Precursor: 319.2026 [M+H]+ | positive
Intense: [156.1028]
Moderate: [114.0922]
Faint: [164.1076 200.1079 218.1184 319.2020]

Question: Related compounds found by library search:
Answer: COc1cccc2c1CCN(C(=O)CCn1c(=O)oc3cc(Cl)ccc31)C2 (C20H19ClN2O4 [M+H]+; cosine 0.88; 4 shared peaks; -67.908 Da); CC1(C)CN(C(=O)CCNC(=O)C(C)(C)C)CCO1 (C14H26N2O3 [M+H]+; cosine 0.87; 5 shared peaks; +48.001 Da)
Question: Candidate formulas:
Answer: C15H27FN2O4 (-0.5 ppm), C18H26N2O3 (+3.1 ppm), C8H24F2N8O3 (+4.3 ppm), C12H27N6O2P (+6.3 ppm); 18 CHNOPSFCl formulas within 10 ppm
Question: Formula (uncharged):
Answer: C18H26N2O3
Question: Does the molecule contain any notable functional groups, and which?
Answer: amide, methoxy, benzene ring
Question: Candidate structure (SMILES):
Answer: C(CC(=O)Nc1c(OC)ccc2c1CCC2)NC(=O)C(C)(C)C
Question: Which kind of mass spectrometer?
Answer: Bruker timsTOF Pro 2
Question: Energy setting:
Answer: 20 eV
Question: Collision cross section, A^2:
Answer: 181.7
